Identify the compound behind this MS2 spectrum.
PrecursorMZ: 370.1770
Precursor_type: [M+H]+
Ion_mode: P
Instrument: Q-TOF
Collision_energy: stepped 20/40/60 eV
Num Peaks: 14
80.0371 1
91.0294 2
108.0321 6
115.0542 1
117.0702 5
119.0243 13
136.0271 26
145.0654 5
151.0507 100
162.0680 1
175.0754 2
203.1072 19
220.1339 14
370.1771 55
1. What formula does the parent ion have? C20H24N3O4+
2. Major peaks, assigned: 220.1339 C13H18NO2+; 203.1072 C13H15O2+; 151.0507 C7H7N2O2+; 136.0271 C6H4N2O2+; 119.0243 C6H3N2O+
3. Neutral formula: C20H23N3O4
4. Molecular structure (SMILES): COc1ccc(NC(=O)N2CCCC2c2ccc3c(c2)OCCCO3)cn1
